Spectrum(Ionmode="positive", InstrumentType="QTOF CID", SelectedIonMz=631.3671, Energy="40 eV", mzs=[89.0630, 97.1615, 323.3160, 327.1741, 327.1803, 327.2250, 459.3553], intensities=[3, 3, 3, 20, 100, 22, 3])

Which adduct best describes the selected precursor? [2M+Na]+. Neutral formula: C16H24N4O2.
